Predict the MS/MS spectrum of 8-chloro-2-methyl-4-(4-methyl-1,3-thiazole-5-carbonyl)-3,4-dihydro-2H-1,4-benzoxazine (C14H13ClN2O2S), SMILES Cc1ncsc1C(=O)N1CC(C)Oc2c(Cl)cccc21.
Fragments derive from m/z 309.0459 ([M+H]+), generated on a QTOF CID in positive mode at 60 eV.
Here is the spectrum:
strong (>30%): 70.9954 98.9999 [C5H4Cl+] 99.0139 [C4H5NS+] 126.0011 [C5H4NOS+] 126.9953 [C6H4ClO+] 154.0060 [C7H5ClNO+]
medium (5-30%): 98.0064 [C4H4NS+] 114.0108 [C5H5ClN+] 142.0059 [C6H5ClNO+] 146.0607 [C9H8NO+] 167.0138 170.0007 [C7H5ClNO2+]
